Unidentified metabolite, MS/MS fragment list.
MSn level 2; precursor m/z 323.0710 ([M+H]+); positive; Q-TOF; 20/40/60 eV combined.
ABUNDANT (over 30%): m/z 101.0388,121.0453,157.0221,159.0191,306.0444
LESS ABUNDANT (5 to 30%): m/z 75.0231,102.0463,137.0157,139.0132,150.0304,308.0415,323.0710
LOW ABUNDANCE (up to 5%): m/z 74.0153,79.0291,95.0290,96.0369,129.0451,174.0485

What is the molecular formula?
C14H12ClFN4O2
Structure, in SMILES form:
NC(=O)c1nccnc1C(=O)NCCc1ccc(F)cc1Cl
